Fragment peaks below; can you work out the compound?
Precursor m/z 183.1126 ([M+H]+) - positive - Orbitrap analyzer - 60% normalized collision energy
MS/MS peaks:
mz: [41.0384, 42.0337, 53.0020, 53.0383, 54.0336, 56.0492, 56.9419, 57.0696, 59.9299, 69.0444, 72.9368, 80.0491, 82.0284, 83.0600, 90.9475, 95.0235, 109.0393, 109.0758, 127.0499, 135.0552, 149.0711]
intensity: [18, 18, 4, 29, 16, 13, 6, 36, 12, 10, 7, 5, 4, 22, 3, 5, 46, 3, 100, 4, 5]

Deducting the [M+H]+ adduct from the precursor gives 183.1126 - 1.0073 = 182.1053 Da.
Within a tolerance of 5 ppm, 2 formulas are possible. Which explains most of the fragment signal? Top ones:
C9H14N2O2 -1.1 ppm, 90%
C4H15ClN6 +3.6 ppm, 11%
Anyone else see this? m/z 109.0758 fits C6H9N2+ from C9H14N2O2 but nothing from C4H15ClN6.
Formula C9H14N2O2 matches the most product ion signal (-1.1 ppm, 4 rings plus double bonds).
Proposed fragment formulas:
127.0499 C5H7N2O2+, loss of C4H8
109.0393 C5H5N2O+, loss of C4H10O
83.0600 C4H7N2+, loss of C5H8O2
57.0696 C4H9+, loss of C5H6N2O2; butyl cation
41.0384 C3H5+, loss of C6H10N2O2
Putative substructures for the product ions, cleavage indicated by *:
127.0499 *n1nc(C(=O)O)cc1C
109.0393 *C(=O)c1cc(C)n(*)n1
83.0600 *c1cc(C)n(*)n1
57.0696 *C(C)CC
Identified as CCC(C)n1nc(C(=O)O)cc1C (molecular formula C9H14N2O2).
